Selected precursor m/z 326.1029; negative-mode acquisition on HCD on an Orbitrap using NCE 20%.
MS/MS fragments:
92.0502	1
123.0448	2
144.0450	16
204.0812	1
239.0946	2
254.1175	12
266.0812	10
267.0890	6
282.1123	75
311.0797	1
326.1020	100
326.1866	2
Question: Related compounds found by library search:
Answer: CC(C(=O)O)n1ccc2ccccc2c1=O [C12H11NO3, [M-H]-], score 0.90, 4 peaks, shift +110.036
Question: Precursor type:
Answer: [M-H]-
Question: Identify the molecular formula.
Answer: C18H17NO5
Question: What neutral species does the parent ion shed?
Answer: CO2 (carbon dioxide) to 282.1123
Question: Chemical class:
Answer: Cinnamic acids and derivatives / Cinnamic acid amides
Question: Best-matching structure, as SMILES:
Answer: COc1ccc(C=CC(=O)Nc2ccccc2C(=O)O)cc1OC
Question: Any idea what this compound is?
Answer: tranilast
